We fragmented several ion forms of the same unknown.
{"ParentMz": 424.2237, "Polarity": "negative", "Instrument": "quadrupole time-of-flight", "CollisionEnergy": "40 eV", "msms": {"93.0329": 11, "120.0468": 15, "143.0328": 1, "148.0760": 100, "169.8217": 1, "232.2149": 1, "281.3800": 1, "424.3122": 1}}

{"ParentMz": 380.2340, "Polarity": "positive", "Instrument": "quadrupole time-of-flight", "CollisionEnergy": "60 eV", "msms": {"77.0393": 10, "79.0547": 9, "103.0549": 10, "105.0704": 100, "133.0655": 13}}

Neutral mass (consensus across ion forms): 379.2255 from 424.2237 as [M+HCOO]-, 379.2267 from 380.2340 as [M+H]+
Molecular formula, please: C23H29N3O2
Give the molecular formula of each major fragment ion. from the [M+HCOO]- precursor, 148.0760 C9H10NO-; 120.0468 C7H6NO-; 93.0329 C6H5O-
Q: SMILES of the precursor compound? Cc1ccccc1CN1CCC(NC(=O)NC2CCOc3ccccc32)CC1
